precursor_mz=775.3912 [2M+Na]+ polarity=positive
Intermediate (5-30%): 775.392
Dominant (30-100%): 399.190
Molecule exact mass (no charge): 376.2012
Proposed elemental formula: C21H24N6O
Top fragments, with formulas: 399.190 C21H24N6NaO+
MS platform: Bruker timsTOF Pro 2
CE: 20/40/60 eV combined
CCS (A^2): 276.4
